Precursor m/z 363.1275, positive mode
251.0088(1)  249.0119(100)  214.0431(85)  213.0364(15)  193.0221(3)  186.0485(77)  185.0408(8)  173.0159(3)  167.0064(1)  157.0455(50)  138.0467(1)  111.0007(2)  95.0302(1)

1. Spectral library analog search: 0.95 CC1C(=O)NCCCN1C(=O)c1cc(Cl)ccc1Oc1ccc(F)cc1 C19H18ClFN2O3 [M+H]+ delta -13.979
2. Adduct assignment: [M+H]+
3. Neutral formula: C19H20ClFN2O2
4. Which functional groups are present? amide, secondary amine, benzene ring, piperidine, aryl fluoride, aryl chloride
5. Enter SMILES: CNC1CCN(C(=O)c2cc(Cl)ccc2Oc2ccc(F)cc2)CC1
6. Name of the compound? 1-[5-chloro-2-(4-fluorophenoxy)benzoyl]-N-methylpiperidin-4-amine
7. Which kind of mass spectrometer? Bruker timsTOF Pro 2
8. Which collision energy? 60 eV
9. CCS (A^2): 182.5
